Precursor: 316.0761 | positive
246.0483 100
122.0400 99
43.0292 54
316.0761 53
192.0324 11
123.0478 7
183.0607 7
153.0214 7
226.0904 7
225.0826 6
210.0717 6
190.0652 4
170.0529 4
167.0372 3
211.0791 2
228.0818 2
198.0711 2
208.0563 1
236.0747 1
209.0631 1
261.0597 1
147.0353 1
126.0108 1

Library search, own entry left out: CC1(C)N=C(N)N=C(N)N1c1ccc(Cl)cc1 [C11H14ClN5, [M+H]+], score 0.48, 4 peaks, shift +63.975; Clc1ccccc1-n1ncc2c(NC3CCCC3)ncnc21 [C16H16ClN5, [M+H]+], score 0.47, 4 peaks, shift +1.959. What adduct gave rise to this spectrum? [M+H]+. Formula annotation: C15H11ClFN5. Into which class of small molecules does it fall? Organoheterocyclic compounds > Triazines > Aminotriazines. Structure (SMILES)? Cc1cc(-c2nnc(N)nc2-c2ccc(F)cc2)cc(Cl)n1. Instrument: Orbitrap ID-X. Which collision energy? NCE 45.
